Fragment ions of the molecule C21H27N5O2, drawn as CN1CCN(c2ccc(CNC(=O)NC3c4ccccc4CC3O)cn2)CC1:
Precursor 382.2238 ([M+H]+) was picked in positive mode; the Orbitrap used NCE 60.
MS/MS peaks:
{"mass_to_charge": [58.0651,84.0807,85.0760,98.0838,106.0651,121.0760,133.0649,133.0760,134.0839,147.0917,161.1074,176.0821,190.1341,202.0977],
 "I": [5,3,2,10,8,17,3,16,12,6,7,100,15,4],
 "assignment": ["C3H8N+","C5H10N+","C4H9N2+","C5H10N2+","C7H8N+","C7H9N2+","C9H9O+","C8H9N2+","C8H10N2+","C9H11N2+","C10H13N2+","C9H10N3O+","C11H16N3+","C11H12N3O+"]}
